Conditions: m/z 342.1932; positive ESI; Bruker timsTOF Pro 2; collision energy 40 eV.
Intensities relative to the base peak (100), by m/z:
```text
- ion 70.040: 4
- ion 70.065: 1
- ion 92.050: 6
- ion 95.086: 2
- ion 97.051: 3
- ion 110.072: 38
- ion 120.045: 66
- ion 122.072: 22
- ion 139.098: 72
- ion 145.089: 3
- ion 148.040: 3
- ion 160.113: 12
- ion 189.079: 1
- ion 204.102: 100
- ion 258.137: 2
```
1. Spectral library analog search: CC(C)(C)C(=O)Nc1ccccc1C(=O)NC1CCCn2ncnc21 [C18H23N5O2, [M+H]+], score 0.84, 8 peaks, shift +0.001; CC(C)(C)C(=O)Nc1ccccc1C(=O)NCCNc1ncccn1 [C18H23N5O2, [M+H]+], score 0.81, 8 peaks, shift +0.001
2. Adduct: [M+H]+
3. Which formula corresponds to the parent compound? C18H23N5O2
4. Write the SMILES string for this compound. CC(C)(C)C(=O)Nc1ccccc1C(=O)NCc1nncn1C1CC1
